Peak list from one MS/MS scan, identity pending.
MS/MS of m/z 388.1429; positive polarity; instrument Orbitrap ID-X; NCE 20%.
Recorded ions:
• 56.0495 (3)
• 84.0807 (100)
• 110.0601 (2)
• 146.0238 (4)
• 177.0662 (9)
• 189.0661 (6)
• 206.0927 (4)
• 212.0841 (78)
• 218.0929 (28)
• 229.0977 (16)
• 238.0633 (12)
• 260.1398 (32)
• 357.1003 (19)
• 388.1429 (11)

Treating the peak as [M+H]+ leaves a neutral of 388.1429 - 1.0073 = 387.1356 Da.
Of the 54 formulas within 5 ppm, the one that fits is C20H22ClN3O3 (+1.7 ppm, RDBE 11).
Fragment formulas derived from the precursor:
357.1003 C19H18ClN2O3+, loss of methylamine (CH5N)
260.1398 C14H18N3O2+, loss of C6H5ClO
218.0929 C11H12N3O2+, loss of C9H11ClO
212.0841 C11H15ClNO+, loss of C9H8N2O2
84.0807 C5H10N+, loss of C15H13ClN2O3; tetrahydropyridinium (piperidine type)
Interpreted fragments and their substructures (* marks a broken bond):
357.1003 *C(=O)c1cccc(NC(=O)N2CCC(Oc3ccccc3Cl)CC2)c1
260.1398 *C1CCN(C(=O)Nc2cccc(C(=O)NC)c2)CC1
212.0841 *N1CCC(Oc2ccccc2Cl)CC1
84.0807 *C1CCN(*)CC1
These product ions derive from CNC(=O)c1cccc(NC(=O)N2CCC(Oc3ccccc3Cl)CC2)c1, molecular formula C20H22ClN3O3.
What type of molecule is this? N-phenylureas
